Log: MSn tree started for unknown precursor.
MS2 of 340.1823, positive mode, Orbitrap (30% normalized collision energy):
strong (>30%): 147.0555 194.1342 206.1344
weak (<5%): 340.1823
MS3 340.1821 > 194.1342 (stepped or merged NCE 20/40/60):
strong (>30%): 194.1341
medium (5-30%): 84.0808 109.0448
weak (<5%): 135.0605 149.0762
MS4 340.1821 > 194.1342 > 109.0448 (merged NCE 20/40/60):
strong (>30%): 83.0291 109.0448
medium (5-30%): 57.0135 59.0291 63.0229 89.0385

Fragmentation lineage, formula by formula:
C20H23FN3O+ -(C8H6N2O)-> C12H17FN+ -(C5H11N)-> C7H6F+
Which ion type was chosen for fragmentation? [M+H]+
Best-fit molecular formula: C20H22FN3O
What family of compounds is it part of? Piperidines / Benzylpiperidines
Resolved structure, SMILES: C1CN(Cc2nc3ccc(O)cc3[nH]2)CCC1Cc1ccccc1F
